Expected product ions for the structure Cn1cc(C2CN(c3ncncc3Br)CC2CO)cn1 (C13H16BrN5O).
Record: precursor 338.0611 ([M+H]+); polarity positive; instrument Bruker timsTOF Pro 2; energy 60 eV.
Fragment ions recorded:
77.040  3 | 80.038  9 [C4H4N2+] | 80.050  4 [C5H6N+] | 83.061  4 [C4H7N2+] | 94.066  6 [C6H8N+] | 95.061  15 [C5H7N2+] | 104.934  6 | 105.046  4 [C6H5N2+] | 107.062  4 [C6H7N2+] | 119.061  3 [C7H7N2+] | 121.077  6 [C7H9N2+] | 129.930  3 | 131.061  3 [C8H7N2+] | 131.945  90 | 132.069  3 [C8H8N2+] | 133.064  3 | 134.071  5 [C7H8N3+] | 158.956  37 [C4H4BrN2+] | 173.967  7 [C4H5BrN3+] | 185.967  100 [C5H5BrN3+]
